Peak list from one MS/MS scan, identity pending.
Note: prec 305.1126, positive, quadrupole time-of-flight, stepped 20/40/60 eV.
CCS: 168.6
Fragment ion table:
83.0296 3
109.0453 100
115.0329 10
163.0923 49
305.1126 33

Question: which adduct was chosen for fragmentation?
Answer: [M+H]+
Question: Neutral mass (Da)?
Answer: 304.1046
Question: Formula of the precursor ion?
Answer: C16H18FN2OS+
Question: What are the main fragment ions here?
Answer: 163.0923 C11H12F+; 115.0329 C4H7N2S+; 109.0453 C7H6F+
Question: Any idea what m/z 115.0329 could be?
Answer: C4H7N2S+
Question: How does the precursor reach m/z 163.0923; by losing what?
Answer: C5H6N2OS
Question: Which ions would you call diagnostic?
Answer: 109.0453 = fluorobenzyl
Question: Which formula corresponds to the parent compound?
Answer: C16H17FN2OS
Question: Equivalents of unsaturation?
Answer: 9
Question: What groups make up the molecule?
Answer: amide; benzene ring; thiazole; aryl fluoride
Question: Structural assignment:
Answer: s1cc(C)nc1NC(=O)C1(c2ccccc2F)CCCC1
